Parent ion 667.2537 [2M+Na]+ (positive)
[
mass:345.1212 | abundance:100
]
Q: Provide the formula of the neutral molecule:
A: C19H18N2O3
Q: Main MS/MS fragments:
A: 345.1212 C19H18N2NaO3+
Q: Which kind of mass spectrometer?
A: Bruker timsTOF Pro 2
Q: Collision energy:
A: 40 eV
Q: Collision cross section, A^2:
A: 249.8
